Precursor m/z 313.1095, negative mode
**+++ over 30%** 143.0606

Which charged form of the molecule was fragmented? [M-H]-
Possible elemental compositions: C19H14N4O (0.0 ppm), C9H20F2N6S2 (+2.8 ppm), C12H20F2O7 (-3.0 ppm), C9H23N4O4PS (-3.1 ppm), C10H23ClN4O3S (-3.7 ppm); 25 CHNOPSFCl formulas within 5 ppm
Empirical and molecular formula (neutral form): C19H14N4O
Annotated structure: O=C(Nc1ccc2ncccc2c1)Nc1ccc2ncccc2c1
Annotated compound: 1,3-Di-6-quinolylurea
Which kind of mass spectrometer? Orbitrap ID-X
Which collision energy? NCE 60
